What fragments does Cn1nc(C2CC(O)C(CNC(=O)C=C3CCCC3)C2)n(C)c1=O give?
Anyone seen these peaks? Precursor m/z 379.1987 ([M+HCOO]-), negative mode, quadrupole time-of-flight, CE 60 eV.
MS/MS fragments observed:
> 30 % | 107.050	140.082	163.074
5–30 % | 104.050	121.065	121.077	123.044	124.074	168.075	168.080	178.097	194.094
CCS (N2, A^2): 195.6
